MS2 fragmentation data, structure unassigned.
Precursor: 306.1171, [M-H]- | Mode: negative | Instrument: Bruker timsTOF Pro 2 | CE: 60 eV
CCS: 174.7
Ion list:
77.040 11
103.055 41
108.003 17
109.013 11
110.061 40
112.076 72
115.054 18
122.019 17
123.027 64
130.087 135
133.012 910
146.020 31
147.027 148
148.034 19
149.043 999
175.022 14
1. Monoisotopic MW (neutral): 307.1242
2. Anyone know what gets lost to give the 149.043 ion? C7H11NO3
3. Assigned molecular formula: C16H21NO3S
4. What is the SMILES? CCC(CCC(=O)O)NC(=O)C1CCSc2ccccc21
